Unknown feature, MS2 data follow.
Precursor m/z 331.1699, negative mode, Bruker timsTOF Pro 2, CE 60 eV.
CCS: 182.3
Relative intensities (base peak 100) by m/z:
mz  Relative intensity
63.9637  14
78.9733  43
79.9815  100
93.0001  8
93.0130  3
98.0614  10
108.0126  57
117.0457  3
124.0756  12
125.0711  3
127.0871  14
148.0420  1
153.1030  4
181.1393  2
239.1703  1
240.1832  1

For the [M-H]- case the neutral comes to 331.1699 + 1.0073 = 332.1772 Da.
Accurate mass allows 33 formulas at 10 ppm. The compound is C15H28N2O4S (+0.6 ppm, 3 rings plus double bonds).
Subformula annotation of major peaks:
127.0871 C6H11N2O-, loss of C9H16O3S
108.0126 C2H6NO2S-, loss of C13H21NO2
79.9815 H2NO2S-, loss of C15H25NO2
78.9733 HNO2S-, loss of C15H26NO2
63.9637 O2S-, loss of C15H27N2O2
Possible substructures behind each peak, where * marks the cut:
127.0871 *NC(=O)C1CCN(*)CC1
108.0126 *N(*)S(=O)(=O)CC
This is N-(2,2-dimethyloxan-4-yl)-1-(ethanesulfonyl)piperidine-4-carboxamide (C15H28N2O4S): CC1(C)CC(NC(=O)C2CCN(S(=O)(=O)CC)CC2)CCO1
Stereochemistry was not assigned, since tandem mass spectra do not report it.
